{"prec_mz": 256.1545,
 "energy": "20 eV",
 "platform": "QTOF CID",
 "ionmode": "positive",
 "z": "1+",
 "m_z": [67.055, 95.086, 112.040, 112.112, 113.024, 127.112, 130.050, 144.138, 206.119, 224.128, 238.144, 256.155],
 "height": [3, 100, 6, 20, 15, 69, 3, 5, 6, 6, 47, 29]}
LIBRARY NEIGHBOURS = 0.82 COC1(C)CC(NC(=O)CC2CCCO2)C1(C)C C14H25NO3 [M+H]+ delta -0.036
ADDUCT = [M+H]+
NEUTRAL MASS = 255.1471
FORMULA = C13H21NO4
FRAGMENTS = 238.144 C13H20NO3+, 224.128 C12H18NO3+, 206.119 C12H16NO2+, 127.112 C8H15O+, 113.024 C5H5O3+, 112.112 C7H14N+, 112.040 C5H6NO2+, 95.086 C7H11+
SMILES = O(C)C1(C)CC(NC(=O)C2CC2C(=O)O)C1(C)C
